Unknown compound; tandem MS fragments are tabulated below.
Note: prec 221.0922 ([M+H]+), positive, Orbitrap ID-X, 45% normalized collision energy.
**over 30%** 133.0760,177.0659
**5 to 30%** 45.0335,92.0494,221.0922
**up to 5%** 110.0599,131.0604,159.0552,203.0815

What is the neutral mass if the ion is [M+H]+? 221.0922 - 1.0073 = 220.0849 Da.
5 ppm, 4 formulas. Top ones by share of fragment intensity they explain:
C11H12N2O3 +0.6 ppm, 100%
C9H14F2N2S +1.6 ppm, 9%
C6H13ClN6O +4.5 ppm, 66%
C8H13FN2O4 -4.6 ppm, 8%
A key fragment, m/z 133.0760, matches C8H9N2+ derived from C11H12N2O3 and has no counterpart in C6H13ClN6O.
C11H12N2O3 (+0.6 ppm, RDBE 7) gives the best fit to the product ions.
Top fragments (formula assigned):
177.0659 C9H9N2O2+, loss of C2H4O
159.0552 C9H7N2O+, loss of C2H6O2
133.0760 C8H9N2+, loss of C3H4O3
131.0604 C8H7N2+, loss of C3H6O3
45.0335 C2H5O+, loss of C9H8N2O2
Answer: C11H12N2O3, C(O)Cn1c(C)nc2cc(C(=O)O)ccc21
